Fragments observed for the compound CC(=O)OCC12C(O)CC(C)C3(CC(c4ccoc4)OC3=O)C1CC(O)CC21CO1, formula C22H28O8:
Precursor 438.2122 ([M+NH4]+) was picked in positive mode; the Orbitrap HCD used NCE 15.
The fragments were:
**tall (over 30%)** 297.1490 [C19H21O3+] 325.1440 [C20H21O4+] 343.1543 [C20H23O5+] 361.1649 [C20H25O6+]
**medium (5 to 30%)** 95.0491 [C6H7O+] 201.1276 [C14H17O+] 203.1069 [C13H15O2+] 231.1020 [C14H15O3+] 239.1491 251.1432 269.1540 [C18H21O2+] 279.1385 [C19H19O2+] 307.1333 [C20H19O3+] 313.1439 [C19H21O4+] 315.1596 [C19H23O4+] 403.1756 [C22H27O7+]
